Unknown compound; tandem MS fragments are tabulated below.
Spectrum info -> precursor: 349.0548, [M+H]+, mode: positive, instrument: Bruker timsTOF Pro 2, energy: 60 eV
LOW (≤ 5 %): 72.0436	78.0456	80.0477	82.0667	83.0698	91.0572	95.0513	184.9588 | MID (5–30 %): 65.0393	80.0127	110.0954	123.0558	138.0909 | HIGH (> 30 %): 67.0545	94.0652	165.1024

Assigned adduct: [M+H]+. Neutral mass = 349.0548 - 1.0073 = 348.0475 Da.
Allowing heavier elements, C16H17BrN2O2 fits at +0.5 ppm (RDBE 9).
Fragment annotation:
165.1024 C9H13N2O+, loss of C7H5BrO
138.0909 C8H12NO+, loss of C8H6BrNO
123.0558 C6H7N2O+, loss of C10H11BrO
94.0652 C6H8N+, loss of C10H10BrNO2
80.0127 C4H2NO+, loss of C12H16BrNO
67.0545 C5H7+, loss of C11H11BrN2O2
65.0393 C5H5+, loss of C11H13BrN2O2
Final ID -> N#CC1(C(=O)N2CCOc3ccc(Br)cc3C2)CCCC1 | C16H17BrN2O2
